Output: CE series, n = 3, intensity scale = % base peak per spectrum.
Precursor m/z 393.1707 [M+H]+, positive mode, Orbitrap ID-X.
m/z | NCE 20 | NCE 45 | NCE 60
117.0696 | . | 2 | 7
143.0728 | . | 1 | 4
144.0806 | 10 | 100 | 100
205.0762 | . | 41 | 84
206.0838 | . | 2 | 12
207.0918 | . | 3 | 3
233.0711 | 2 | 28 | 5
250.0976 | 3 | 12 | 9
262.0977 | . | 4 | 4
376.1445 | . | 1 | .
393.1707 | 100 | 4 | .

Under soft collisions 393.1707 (C25H21N4O+) leads; under hard collisions 144.0806 (C10H10N+) leads.
1. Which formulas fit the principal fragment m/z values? 250.0976 C15H12N3O+; 233.0711 C15H9N2O+; 206.0838 C14H10N2+; 205.0762 C14H9N2+; 144.0806 C10H10N+
2. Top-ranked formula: C25H20N4O
3. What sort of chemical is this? Quinolines and derivatives / Quinoline carboxamides
4. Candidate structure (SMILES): O=C(NCCc1c[nH]c2ccccc12)c1cc(-c2cccnc2)nc2ccccc12
